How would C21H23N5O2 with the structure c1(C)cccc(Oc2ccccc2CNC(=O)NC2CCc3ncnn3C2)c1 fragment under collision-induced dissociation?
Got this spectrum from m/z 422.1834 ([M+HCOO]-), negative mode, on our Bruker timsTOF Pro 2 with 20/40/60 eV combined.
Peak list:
81.0331, 36 / 96.0567, 33 / 106.0660, 96 / 137.0830, 387 / 163.0631, 26 / 212.1081, 306 / 270.1360, 137 / 376.1773, 999 / 422.1821, 51.
CCS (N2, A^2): 207.5
